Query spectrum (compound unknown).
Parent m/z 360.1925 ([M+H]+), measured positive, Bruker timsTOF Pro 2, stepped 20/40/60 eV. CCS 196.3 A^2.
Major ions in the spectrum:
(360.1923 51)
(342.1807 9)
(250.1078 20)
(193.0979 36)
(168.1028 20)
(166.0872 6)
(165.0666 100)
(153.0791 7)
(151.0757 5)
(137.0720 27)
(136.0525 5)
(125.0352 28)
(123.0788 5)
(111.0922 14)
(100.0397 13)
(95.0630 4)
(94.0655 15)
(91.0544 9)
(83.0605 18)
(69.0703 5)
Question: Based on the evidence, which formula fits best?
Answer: C19H25N3O4
Question: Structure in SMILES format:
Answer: COc1cc(NC(=O)CCc2nc(C3CCCC3)no2)cc(OC)c1C
